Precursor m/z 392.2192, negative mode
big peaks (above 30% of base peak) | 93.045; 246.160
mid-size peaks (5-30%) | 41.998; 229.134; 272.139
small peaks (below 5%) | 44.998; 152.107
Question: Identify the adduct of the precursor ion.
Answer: [M+HCOO]-
Question: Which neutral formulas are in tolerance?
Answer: C19H29N3O3 (+0.3 ppm), C9H27F2N9O3 (+1.5 ppm), C12H29N9OS (-1.7 ppm), C16H30FN3O4 (-3.0 ppm); 11 CHNOPSFCl formulas within 5 ppm
Question: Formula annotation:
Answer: C19H29N3O3
Question: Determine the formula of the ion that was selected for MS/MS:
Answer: C20H30N3O5-
Question: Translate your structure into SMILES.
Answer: CC(NC(=O)OC(C)(C)C)C1CCC(C(=O)Nc2ccncc2)CC1
Question: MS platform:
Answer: Orbitrap ID-X
Question: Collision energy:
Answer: 60% (normalized)
